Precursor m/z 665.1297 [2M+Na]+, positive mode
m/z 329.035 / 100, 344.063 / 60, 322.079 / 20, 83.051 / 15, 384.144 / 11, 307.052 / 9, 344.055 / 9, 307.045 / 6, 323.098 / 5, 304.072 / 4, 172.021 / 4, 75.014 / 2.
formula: C13H12FN5O2S
groups: benzene ring; aryl fluoride
smiles: Cc1ccc(-c2noc(Cn3cnnc3S(C)=O)n2)cc1F
instrument: Bruker timsTOF Pro 2
collision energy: 60 eV
ccs: 285.3
